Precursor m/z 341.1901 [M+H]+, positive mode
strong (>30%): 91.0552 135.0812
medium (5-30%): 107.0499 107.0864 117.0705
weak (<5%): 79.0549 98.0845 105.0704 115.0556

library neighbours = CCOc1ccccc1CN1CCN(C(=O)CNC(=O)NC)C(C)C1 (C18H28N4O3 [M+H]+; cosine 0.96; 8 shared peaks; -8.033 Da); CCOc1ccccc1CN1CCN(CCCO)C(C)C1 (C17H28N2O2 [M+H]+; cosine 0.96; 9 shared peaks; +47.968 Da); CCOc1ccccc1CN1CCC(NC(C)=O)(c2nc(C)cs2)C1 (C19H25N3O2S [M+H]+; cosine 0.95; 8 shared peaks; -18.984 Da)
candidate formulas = C17H25F5O (+0.8 ppm), C17H28N2O3S (+2.2 ppm), C15H30F2N2S2 (+2.9 ppm), C13H28N2O8 (-5.1 ppm), C11H29N6O2PS (+5.3 ppm); 41 CHNOPSFCl formulas within 10 ppm
formula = C17H28N2O3S
smiles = CCOc1ccccc1CN1CCN(CCS(C)(=O)=O)C(C)C1
name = 4-[(2-ethoxyphenyl)methyl]-1-(2-methanesulfonylethyl)-2-methylpiperazine
instrument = Bruker timsTOF Pro 2
collision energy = 40 eV
ccs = 175.7
